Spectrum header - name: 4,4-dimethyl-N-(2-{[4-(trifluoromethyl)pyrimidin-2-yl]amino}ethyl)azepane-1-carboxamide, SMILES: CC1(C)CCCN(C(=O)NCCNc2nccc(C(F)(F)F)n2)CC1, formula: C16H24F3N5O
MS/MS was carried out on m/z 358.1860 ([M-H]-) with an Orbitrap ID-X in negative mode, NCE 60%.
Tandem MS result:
over 30%:
41.9981 [CNO-]	162.0277 [C5H3F3N3-]
5 to 30%:
92.0249 [C4H2N3-]
